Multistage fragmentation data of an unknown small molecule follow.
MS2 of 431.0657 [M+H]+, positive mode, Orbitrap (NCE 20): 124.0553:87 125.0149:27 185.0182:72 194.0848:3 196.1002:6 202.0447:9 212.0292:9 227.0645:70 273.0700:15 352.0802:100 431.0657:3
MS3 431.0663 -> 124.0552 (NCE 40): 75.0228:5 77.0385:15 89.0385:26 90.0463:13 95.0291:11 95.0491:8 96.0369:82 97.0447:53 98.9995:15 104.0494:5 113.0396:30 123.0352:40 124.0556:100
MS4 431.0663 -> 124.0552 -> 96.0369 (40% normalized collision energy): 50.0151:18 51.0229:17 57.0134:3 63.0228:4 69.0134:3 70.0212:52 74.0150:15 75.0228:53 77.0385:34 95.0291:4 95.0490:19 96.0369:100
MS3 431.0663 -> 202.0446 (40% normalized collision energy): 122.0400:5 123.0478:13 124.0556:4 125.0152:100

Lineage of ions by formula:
C18H21ClFN2O3S2+ -(C11H14ClNO3S2)-> C7H7FN+ -(CH2N)-> C6H5F+
C18H21ClFN2O3S2+ -(C9H8FNO3S)-> C9H13ClNS+
Formula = C18H20ClFN2O3S2
Smiles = CS(=O)(=O)N(CC(=O)NCCSCc1cccc(Cl)c1)c1ccc(F)cc1
